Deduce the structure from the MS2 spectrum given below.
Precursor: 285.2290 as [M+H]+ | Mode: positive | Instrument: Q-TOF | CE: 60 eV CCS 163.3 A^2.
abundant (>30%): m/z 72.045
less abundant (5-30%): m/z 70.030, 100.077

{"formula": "C14H28N4O2", "smiles": "CCN(CC)C(=O)N1CCN(C(=O)N(CC)CC)CC1"}
